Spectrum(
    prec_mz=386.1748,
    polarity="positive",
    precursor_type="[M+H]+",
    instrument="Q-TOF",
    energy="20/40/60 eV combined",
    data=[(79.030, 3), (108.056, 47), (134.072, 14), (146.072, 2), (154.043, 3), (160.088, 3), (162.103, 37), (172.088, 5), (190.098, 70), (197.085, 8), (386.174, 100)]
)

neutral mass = 385.1669
precursor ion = C20H25ClN5O+
fragments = 197.085 C10H14ClN2+, 190.098 C10H12N3O+, 162.103 C9H12N3+, 134.072 C7H8N3+, 108.056 C5H6N3+
formula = C20H24ClN5O
rdbe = 11
groups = amide, aniline nitrogen, benzene ring, piperidine, piperazine, aryl chloride
smiles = N1(c2cnccn2)CCC(C(=O)N2CCN(c3ccc(Cl)cc3)CC2)CC1
name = 2-{4-[4-(4-chlorophenyl)piperazine-1-carbonyl]piperidin-1-yl}pyrazine
